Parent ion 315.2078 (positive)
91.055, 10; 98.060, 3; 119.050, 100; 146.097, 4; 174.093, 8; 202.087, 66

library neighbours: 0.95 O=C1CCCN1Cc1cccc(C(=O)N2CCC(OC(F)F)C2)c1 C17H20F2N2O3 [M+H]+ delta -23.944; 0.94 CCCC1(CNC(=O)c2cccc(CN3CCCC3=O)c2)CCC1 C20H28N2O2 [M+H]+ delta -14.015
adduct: [M+H]+
neutral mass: 314.1994
candidate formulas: C10H28FN6O2P (+3.1 ppm), C19H26N2O2 (+3.5 ppm), C9H24F2N8O2 (+4.8 ppm), C24H26 (-9.3 ppm); 19 CHNOPSFCl formulas within 10 ppm
formula: C19H26N2O2
fragments: 202.087 C12H12NO2+, 174.093 C11H12NO+, 146.097 C10H12N+, 119.050 C8H7O+, 91.055 C7H7+
diagnostic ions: 91.055 = benzyl/tropylium
smiles: C1CCN(Cc2cccc(C(=O)NCC3(CCC)CC3)c2)C1=O
instrument: Bruker timsTOF Pro 2
collision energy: 40 eV
ccs: 180.9
